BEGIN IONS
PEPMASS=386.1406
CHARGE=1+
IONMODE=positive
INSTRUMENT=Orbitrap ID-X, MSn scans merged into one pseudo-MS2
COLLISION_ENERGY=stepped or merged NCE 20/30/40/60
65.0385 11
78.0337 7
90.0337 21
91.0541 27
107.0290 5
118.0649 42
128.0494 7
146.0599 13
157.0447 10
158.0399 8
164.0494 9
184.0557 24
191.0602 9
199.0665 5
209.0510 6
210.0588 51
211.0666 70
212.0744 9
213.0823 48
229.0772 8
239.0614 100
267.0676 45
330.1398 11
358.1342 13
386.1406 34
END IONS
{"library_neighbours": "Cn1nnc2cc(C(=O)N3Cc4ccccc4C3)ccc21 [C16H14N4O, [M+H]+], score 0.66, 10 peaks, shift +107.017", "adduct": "[M+H]+", "formula": "C22H16FN5O", "precursor_ion": "C22H17FN5O+", "rdbe": "17", "smiles": "O=C(c1nnn(-c2ccccc2F)c1-c1ccccn1)N1CCc2ccccc21"}
